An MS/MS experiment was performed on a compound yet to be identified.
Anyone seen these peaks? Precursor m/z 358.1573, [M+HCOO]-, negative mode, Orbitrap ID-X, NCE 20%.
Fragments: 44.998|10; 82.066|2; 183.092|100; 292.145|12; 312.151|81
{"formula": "C18H20FN3O", "smiles": "c1cnccc1-c1ccc(NC(=O)NC2CC(C)(F)C2)cc1C"}
